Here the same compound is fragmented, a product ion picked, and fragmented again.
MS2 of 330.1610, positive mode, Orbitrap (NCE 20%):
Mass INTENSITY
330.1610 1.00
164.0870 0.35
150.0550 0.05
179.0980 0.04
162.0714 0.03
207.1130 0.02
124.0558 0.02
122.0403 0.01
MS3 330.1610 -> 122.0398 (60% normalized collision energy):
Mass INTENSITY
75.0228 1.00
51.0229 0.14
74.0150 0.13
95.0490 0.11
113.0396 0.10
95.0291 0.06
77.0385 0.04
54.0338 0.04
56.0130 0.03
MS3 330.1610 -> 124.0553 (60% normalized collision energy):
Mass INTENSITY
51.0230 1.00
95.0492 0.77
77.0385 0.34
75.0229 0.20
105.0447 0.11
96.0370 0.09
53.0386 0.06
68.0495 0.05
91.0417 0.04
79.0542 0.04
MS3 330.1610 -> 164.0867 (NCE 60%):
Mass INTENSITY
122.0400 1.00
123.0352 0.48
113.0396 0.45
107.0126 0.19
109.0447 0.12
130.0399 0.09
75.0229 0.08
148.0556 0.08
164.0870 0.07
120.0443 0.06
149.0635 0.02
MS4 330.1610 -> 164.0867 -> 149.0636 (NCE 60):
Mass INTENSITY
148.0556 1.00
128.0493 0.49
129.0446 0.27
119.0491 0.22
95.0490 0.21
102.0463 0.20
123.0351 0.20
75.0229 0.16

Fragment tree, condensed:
C18H21FN3O2+ -(C11H16N2O2)-> C7H5FN+
C18H21FN3O2+ -(C11H14N2O2)-> C7H7FN+
C18H21FN3O2+ -(C8H10N2O2)-> C10H11FN+ -(CH3)-> C9H8FN+
{"adduct": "[M+H]+", "formula": "C18H20FN3O2", "smiles": "CCc1cc(C(=O)NC2CCN(c3ccccc3F)C2)cc(=O)[nH]1"}
